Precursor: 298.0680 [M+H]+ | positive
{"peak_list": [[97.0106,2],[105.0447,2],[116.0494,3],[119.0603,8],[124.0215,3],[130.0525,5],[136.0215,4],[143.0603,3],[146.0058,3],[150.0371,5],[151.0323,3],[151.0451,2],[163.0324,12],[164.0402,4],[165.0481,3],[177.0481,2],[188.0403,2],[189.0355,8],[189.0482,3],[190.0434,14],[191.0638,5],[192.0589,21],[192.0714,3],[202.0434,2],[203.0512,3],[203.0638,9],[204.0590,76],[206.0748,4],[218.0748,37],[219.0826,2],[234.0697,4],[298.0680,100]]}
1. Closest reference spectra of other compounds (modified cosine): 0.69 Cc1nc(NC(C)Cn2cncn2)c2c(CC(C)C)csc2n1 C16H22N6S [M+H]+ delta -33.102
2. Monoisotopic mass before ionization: 297.0606
3. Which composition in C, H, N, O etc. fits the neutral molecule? C12H15N3O2S2
4. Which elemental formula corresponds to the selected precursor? C12H16N3O2S2+
5. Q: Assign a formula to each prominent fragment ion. 218.0748 C11H12N3S+; 204.0590 C10H10N3S+; 192.0589 C9H10N3S+; 190.0434 C9H8N3S+; 163.0324 C8H7N2S+
6. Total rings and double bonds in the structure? 7
7. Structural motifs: sulfone; thiophene; pyrimidine
8. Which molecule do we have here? 1-{2,5-dimethylthieno[2,3-d]pyrimidin-4-yl}-3-methanesulfonylazetidine
9. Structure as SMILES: C1C(S(C)(=O)=O)CN1c1nc(C)nc2scc(C)c12
10. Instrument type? Orbitrap ID-X, MSn scans merged into one pseudo-MS2
11. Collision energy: stepped or merged NCE 20/40/45/60
